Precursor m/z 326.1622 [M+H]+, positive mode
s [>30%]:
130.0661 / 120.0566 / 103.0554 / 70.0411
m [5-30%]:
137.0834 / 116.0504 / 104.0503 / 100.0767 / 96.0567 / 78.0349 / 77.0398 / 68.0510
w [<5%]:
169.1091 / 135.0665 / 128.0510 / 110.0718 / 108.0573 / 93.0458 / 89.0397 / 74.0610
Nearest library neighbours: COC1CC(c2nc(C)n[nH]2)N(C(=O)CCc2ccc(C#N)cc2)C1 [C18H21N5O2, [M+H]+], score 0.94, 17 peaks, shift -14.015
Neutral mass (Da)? 325.1539
Molecular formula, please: C17H19N5O2
Assigned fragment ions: 130.0661 C9H8N+, 120.0566 C6H6N3+, 103.0554 C8H7+
IHD? 11
Functional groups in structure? amide, methoxy, nitrile, benzene ring, pyrrolidine
Structure, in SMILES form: COC1CC(c2ncn[nH]2)N(C(=O)CCc2ccc(C#N)cc2)C1
Compound: 4-{3-[(2S,4R)-4-methoxy-2-(1H-1,2,4-triazol-5-yl)pyrrolidin-1-yl]-3-oxopropyl}benzonitrile
Instrument: Bruker timsTOF Pro 2
Energy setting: 60 eV
CCS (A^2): 171.8
